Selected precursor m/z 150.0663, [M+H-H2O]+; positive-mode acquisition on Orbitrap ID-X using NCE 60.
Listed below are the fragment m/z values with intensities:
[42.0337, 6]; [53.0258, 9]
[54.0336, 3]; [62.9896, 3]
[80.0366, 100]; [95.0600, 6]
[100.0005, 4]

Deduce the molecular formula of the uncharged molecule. C7H9N3O2. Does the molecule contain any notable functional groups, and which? carboxylic acid, aniline nitrogen. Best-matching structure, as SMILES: CN(C)c1cnc(C(=O)O)cn1.
